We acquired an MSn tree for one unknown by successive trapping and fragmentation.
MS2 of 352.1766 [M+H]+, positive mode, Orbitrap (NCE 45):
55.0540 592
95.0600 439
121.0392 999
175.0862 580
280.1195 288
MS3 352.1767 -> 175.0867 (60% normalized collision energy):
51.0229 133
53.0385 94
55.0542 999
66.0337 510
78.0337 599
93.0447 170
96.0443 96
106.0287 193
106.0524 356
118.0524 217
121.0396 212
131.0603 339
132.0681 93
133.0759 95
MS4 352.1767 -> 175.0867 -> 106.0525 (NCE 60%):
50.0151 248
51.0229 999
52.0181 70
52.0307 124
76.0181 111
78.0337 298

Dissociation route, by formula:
C19H22N5O2+ -(C9H11N3O)-> C10H11N2O+ -(C4H5O)-> C6H6N2+
Which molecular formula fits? C19H21N5O2. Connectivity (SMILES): Cc1ccc(-c2[nH]nc(NC(=O)c3ccc(NCC4CC4)nc3)c2C)o1.
